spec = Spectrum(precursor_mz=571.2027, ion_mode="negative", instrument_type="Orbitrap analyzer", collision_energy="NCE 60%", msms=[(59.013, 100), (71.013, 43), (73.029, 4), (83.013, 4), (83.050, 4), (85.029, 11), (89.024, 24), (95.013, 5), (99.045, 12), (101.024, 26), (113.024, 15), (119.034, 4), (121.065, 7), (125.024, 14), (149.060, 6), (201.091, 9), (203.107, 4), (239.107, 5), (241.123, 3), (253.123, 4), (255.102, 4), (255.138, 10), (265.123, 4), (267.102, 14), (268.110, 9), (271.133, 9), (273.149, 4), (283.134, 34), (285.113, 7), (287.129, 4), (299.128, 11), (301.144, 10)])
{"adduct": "[M-H]-", "formula": "C26H36O14", "smiles": "C=C1C(O)C2(O)OCC34C(CC5C(C)=CC(OC6OC(CO)C(O)C(O)C6O)C(O)C5(C)C23)OC(=O)C(O)C14O", "name": "Eurycomanol 2-O-"}
